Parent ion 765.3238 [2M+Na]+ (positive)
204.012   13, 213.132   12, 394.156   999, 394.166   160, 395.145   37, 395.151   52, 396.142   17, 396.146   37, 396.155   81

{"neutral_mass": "371.1667", "formula": "C20H25N3O2S", "instrument": "Bruker timsTOF Pro 2", "collision_energy": "60 eV", "ccs": "276.7"}
